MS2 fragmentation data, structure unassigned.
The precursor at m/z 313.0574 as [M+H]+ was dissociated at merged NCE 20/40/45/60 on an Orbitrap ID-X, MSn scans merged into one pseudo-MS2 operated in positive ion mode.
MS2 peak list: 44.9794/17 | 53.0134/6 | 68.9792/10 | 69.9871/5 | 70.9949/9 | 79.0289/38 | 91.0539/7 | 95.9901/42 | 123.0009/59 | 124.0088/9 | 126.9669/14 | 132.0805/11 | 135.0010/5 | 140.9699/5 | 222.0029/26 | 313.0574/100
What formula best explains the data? C15H12N4S2. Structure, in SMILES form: c1ccc(CCc2nnc3sc(-c4cccs4)nn23)cc1.
